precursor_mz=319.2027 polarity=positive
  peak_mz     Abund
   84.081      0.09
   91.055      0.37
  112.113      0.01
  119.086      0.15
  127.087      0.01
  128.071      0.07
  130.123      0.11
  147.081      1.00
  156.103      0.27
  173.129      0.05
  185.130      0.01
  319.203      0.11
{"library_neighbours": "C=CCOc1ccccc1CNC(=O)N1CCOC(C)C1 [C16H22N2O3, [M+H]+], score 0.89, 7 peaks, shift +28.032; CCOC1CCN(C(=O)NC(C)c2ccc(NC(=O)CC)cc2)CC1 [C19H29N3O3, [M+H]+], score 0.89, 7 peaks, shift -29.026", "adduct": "[M+H]+", "formula": "C18H26N2O3", "fragments": "173.129 C8H17N2O2+; 156.103 C8H14NO2+; 147.081 C10H11O+; 130.123 C7H16NO+; 128.071 C6H10NO2+; 119.086 C9H11+; 91.055 C7H7+; 84.081 C5H10N+", "diagnostic_ions": "91.055 = benzyl/tropylium; 84.081 = tetrahydropyridinium (piperidine type)", "groups": "urea; benzene ring; piperidine", "smiles": "C=CCOc1ccccc1CNC(=O)N1CCC(OCC)CC1", "instrument": "Bruker timsTOF Pro 2", "collision_energy": "20 eV", "ccs": "179.0"}
